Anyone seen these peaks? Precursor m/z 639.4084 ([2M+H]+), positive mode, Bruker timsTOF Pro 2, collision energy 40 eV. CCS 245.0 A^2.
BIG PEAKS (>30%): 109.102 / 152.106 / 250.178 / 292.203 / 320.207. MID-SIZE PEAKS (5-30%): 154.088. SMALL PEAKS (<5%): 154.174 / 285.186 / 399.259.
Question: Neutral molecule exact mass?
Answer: 319.2008
Question: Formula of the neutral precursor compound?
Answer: C16H25N5O2
Question: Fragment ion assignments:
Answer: 154.088 C8H12NO2+, 109.102 C8H13+
Question: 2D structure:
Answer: CC1(C)CN(C(=O)CC2(n3cnnn3)CCOCC2)C1C1CC1
